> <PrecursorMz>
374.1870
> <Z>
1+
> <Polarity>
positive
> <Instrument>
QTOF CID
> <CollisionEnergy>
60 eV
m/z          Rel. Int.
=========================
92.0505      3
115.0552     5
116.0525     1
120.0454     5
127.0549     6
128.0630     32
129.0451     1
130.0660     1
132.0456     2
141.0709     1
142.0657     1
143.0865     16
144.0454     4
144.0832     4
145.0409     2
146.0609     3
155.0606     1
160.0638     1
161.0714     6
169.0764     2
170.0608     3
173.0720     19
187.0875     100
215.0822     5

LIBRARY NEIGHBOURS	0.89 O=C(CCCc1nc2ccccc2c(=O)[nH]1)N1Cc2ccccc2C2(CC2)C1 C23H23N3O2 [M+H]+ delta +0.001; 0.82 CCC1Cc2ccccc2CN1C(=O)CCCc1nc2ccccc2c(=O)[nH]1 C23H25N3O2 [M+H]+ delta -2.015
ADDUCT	[M+H]+
NEUTRAL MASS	373.1790
FORMULA	C23H23N3O2
SMILES	O=C(CCCc1nc2ccccc2c(=O)[nH]1)N1CC2CCC1c1ccccc12
NAME	rac-2-{4-[(1R,8S)-9-azatricyclo[6.2.2.0,2,7]dodeca-2,4,6-trien-9-yl]-4-oxobutyl}-3,4-dihydroquinazolin-4-one
